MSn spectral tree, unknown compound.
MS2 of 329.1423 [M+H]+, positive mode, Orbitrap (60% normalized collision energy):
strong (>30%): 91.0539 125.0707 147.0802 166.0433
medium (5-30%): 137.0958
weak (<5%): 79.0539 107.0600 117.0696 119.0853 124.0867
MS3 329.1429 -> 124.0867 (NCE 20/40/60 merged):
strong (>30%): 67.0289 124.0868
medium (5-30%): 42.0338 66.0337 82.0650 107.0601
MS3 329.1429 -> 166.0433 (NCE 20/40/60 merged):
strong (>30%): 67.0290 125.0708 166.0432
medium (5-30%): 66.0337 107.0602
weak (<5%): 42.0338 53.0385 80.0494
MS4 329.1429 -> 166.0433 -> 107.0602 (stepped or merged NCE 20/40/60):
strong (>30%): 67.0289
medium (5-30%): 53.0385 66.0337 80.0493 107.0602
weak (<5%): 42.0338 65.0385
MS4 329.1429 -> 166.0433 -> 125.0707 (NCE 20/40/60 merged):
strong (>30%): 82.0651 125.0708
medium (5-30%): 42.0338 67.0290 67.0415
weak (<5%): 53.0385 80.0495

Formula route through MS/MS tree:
C17H21N4OS+ -(C11H11NOS)-> C6H10N3+
C17H21N4OS+ -(C10H13NO)-> C7H8N3S+ -(CHNS)-> C6H7N2+
1. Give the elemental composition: C17H20N4OS
2. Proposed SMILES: Cc1cc(C)nc(NC(=S)NC(=O)c2ccc(C(C)C)cc2)n1
